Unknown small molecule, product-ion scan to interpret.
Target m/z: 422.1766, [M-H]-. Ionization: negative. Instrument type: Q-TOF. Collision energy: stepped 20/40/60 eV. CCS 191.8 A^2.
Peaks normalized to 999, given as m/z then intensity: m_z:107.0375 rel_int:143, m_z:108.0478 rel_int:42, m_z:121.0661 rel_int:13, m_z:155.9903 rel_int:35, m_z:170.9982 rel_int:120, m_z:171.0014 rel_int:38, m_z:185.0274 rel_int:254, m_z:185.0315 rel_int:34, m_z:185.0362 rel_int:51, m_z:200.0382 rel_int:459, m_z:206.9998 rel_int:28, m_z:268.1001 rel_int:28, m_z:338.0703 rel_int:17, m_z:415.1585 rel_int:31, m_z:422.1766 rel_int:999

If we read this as [M-H]-, the neutral should be 422.1766 + 1.0073 = 423.1839 Da.
Accurate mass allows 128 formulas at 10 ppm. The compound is C20H29N3O5S (+2.6 ppm, 8 rings plus double bonds).
Going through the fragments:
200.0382 C8H10NO3S-, loss of C12H18N2O2
185.0274 C8H9O3S-, loss of C12H19N3O2
170.9982 C6H5NO3S-, loss of C14H23N2O2
108.0478 C3H10NOS-, loss of C17H18N2O4
107.0375 C6H5NO-, loss of C14H23N2O4S
Likely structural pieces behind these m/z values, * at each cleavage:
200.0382 *N(*)S(=O)(=O)c1ccc(OCC)cc1
185.0274 *S(=O)(=O)c1ccc(OCC)cc1
Spectrum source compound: C1CC(C(=O)NC2C(=O)NCCC2C)CCN1S(=O)(=O)c1ccc(OCC)cc1, C20H29N3O5S.
